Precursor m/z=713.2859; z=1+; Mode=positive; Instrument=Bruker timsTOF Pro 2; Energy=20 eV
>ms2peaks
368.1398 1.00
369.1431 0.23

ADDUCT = [2M+Na]+
FORMULA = C18H20FN3O3
PRECURSOR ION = C36H40F2N6NaO6+
RDBE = 10
